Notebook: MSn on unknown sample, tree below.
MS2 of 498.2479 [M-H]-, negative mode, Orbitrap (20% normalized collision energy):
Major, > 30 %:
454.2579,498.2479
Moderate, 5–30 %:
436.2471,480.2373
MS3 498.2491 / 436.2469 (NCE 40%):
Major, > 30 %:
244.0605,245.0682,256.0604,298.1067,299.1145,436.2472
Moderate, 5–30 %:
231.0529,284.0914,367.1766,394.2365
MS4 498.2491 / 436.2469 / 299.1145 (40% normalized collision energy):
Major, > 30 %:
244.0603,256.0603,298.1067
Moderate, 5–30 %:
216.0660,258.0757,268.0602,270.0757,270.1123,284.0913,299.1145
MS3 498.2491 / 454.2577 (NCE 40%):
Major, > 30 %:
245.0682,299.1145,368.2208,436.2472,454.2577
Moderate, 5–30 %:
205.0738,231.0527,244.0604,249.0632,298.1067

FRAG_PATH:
C28H36NO7-, minus CO2 gives C27H36NO5-
FORMULA	C28H37NO7
SMILES	CC(C)=CCCC(C)=CCCC(C)=CCc1c(O)cc2c(c1O)CN(C(CCC(=O)O)C(=O)O)C2=O
